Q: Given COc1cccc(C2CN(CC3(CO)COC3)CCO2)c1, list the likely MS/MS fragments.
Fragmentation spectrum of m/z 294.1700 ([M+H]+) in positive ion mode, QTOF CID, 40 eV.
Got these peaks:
79.055	42	C6H7+
91.055	45	C7H7+
103.055	60	C8H7+
105.071	269	C8H9+
120.057	54	C8H8O+
121.065	129	C8H9O+
135.081	999	C9H11O+
144.058	68	C10H8O+
144.102	41	C7H14NO2+
146.060	43	C9H8NO+
147.069	47	C9H9NO+
147.081	54	C10H11O+
149.097	60	C10H13O+
160.077	85	C10H10NO+
161.085	100	C10H11NO+
162.092	144	C10H12NO+
176.108	78	C11H14NO+
206.118	153	C12H16NO2+
208.134	126	C12H18NO2+
294.170	64	C16H24NO4+
Collision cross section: 174.2
